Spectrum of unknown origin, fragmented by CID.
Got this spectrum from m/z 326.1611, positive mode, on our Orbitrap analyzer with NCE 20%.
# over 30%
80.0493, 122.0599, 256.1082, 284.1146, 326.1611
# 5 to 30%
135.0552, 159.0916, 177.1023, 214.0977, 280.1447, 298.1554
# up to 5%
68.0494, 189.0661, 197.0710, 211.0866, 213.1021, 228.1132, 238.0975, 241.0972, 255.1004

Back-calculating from [M+H]+, 326.1611 - 1.0073 yields a neutral mass of 325.1538 Da.
With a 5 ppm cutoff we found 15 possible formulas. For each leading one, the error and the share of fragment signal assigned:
C17H19N5O2 -0.2 ppm, 100%
C9H21ClFN9O -1.0 ppm, 80%
C14H23ClF3N3 +1.7 ppm, 62%
C9H23N7O4S +1.8 ppm, 69%
Most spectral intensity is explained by C17H19N5O2; it sits at -0.2 ppm with RDBE 11.
Breaking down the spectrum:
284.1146 C14H14N5O2+, loss of propene (C3H6)
135.0552 C7H7N2O+, loss of C10H13N3O
122.0599 C7H8NO+, loss of C10H12N4O
80.0493 C5H6N+, loss of C12H14N4O2
Substructures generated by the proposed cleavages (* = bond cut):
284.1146 *n1nnc2ccc(NC(=O)CCn3cccc3)cc2c1=O
135.0552 *NC(=O)CCn1cccc1
122.0599 *C(=O)CCn1cccc1
80.0493 *Cn1cccc1
Conclusion: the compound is CC(C)n1nnc2ccc(NC(=O)CCn3cccc3)cc2c1=O, formula C17H19N5O2.
